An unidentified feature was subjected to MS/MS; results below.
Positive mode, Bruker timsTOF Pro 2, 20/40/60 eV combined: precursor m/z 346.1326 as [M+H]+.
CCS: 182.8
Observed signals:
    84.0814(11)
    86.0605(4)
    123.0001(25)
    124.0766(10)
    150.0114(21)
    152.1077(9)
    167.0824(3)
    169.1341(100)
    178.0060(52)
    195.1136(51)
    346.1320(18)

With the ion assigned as [M+H]+, the free molecule has mass 346.1326 - 1.0073 = 345.1253.
Against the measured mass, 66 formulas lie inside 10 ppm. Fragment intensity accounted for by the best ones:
C14H21FN3O4P -0.1 ppm, 100%
C18H20ClN3O2 +2.7 ppm, 100%
C17H20N3O3P +3.2 ppm, 100%
C16H16FN5O3 +4.7 ppm, 91%
Equal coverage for C18H20ClN3O2 and C17H20N3O3P in the MS/MS; the formula we report is C18H20ClN3O2 (+2.7 ppm, RDBE 10).
What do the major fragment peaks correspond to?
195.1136 C10H15N2O2+, loss of C8H6ClN
178.0060 C9H5ClNO+, loss of C9H16N2O
169.1341 C9H17N2O+, loss of C9H4ClNO
152.1077 C9H14NO+, loss of C9H7ClN2O
150.0114 C8H5ClN+, loss of C10H16N2O2
124.0766 C7H10NO+, loss of C11H11ClN2O
84.0814 C5H10N+, loss of C13H11ClN2O2; tetrahydropyridinium (piperidine type)
This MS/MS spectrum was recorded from O=C(c1cc2ccc(Cl)cc2[nH]1)N1CCC(N2CCCC2=O)CC1, which has the formula C18H20ClN3O2.
